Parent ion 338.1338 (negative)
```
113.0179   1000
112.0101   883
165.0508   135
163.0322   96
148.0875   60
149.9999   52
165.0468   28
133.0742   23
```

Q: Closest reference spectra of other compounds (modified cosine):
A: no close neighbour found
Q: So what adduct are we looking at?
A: [M-H]-
Q: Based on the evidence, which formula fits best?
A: C19H21N3OS
Q: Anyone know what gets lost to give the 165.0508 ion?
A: C11H11NO
Q: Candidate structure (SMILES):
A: s1cc(CCC(=O)NC2CC2c2ccccc2C)n2cc(C)nc12
Q: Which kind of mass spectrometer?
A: Bruker timsTOF Pro 2
Q: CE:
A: 40 eV
Q: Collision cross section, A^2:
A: 188.6
